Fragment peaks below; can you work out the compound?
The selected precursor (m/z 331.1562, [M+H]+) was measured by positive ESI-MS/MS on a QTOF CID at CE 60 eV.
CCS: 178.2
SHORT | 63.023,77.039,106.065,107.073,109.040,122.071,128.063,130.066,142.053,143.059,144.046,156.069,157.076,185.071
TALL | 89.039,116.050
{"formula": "C20H18N4O", "smiles": "N(C)(Cc1cccc(C#N)c1)C(=O)c1cc(C)n(-c2ccccc2)n1"}
